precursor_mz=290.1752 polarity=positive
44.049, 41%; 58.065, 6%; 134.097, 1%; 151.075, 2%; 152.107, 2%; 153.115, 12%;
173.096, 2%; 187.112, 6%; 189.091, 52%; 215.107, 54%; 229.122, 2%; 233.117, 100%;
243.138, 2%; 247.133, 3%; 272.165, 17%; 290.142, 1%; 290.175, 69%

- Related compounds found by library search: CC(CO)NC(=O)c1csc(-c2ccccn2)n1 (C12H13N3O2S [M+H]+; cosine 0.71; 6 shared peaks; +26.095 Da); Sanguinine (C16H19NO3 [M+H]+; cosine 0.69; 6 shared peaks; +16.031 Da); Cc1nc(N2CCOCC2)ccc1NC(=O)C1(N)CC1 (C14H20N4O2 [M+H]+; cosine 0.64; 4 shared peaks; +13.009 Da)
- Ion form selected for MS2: [M+H]+
- Molecular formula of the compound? C17H23NO3
- Top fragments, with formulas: 272.165 C17H22NO2+, 233.117 C14H17O3+, 215.107 C14H15O2+, 189.091 C12H13O2+, 44.049 C2H6N+
- Neutral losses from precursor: H2O (water) to 272.165
- To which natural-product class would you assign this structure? Alkaloids > Tyrosine alkaloids
- What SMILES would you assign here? COc1ccc2c3c1OC1CC(O)CCC31CCN(C)C2
- Record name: Lycoramine
- Taxonomic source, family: Amaryllidaceae
- Instrument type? Orbitrap ID-X
- CE: NCE 30
